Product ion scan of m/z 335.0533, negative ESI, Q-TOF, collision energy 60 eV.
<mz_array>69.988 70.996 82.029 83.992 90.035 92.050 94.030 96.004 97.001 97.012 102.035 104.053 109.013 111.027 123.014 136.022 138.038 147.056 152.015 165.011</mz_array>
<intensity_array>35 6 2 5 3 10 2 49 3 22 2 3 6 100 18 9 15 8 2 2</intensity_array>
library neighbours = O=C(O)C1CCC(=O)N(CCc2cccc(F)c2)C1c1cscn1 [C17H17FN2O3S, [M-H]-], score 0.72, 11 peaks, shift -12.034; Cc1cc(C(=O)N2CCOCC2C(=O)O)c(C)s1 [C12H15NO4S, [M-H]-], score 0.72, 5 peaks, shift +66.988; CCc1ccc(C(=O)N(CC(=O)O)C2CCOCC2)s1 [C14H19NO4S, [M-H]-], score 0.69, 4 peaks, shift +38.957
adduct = [M-H]-
formula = C15H16N2O3S2
smiles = O=C(O)C1CCC(=O)N(CCc2cccs2)C1c1cscn1
